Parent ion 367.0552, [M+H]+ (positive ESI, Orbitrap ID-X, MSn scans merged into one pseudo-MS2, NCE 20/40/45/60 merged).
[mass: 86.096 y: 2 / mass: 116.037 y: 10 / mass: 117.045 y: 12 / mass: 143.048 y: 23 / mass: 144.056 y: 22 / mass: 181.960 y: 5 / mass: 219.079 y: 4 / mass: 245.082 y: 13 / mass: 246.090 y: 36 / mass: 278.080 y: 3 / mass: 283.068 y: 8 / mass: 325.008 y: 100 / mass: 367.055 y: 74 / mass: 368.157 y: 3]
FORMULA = C18H15BrN4
FRAGMENTS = 325.008 C15H10BrN4+, 246.090 C15H10N4+, 245.082 C15H9N4+
NEUTRAL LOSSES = C3H6 (propene) to 325.008
NAME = 2-(4-bromophenyl)-1-propyl-1H-imidazo[4,5-b]quinoxaline
SMILES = CCCn1c(-c2ccc(Br)cc2)nc2nc3ccccc3nc21
